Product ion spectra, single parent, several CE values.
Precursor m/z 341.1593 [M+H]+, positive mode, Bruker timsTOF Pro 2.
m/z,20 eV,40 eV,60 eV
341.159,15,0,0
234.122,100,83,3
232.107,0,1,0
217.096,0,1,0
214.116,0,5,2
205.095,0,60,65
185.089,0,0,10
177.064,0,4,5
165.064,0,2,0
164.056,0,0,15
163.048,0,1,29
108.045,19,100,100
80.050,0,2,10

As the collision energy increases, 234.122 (C10H15F3N3+) gives way to 108.045 (C6H6NO+) as the dominant ion.
- What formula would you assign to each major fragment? 234.122 C10H15F3N3+, 205.095 C9H12F3N2+, 164.056 C6H7F3N2+, 163.048 C6H6F3N2+, 108.045 C6H6NO+
- Which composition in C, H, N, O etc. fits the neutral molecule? C16H19F3N4O
- Canonical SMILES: Cc1[nH]ccc1C(=O)N1CCCC(c2nc(C(F)(F)F)cn2C)C1
